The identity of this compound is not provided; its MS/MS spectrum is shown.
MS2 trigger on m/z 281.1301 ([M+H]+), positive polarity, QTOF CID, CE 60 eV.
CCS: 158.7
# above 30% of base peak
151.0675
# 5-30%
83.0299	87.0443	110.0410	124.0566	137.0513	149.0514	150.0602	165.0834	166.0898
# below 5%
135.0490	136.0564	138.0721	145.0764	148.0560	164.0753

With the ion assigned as [M+H]+, the free molecule has mass 281.1301 - 1.0073 = 280.1228.
Got 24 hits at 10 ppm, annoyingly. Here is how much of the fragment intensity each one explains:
C14H17FN2O3 +1.8 ppm, 100%
C14H20N2O2S -6.2 ppm, 98%
C12H14F2N6 -7.1 ppm, 96%
Best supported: C14H17FN2O3, mass error +1.8 ppm, RDBE 7.
Proposed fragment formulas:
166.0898 C9H11FN2+, loss of C5H7O3
165.0834 C9H10FN2+, loss of C5H8O3
151.0675 C8H8FN2+, loss of C6H10O3
137.0513 C7H6FN2+, loss of C7H12O3
110.0410 C6H5FN+, loss of C8H13NO3
Taken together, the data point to CN1CCN(C(=O)C2COCCO2)c2cc(F)ccc21 (C14H17FN2O3).
